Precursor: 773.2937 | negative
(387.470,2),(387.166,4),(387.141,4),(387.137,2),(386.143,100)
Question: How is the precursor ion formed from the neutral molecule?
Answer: [2M-H]-
Question: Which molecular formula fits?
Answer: C19H19F2N5O2
Question: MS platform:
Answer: Bruker timsTOF Pro 2
Question: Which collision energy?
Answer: 20 eV
Question: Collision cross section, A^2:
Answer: 257.6
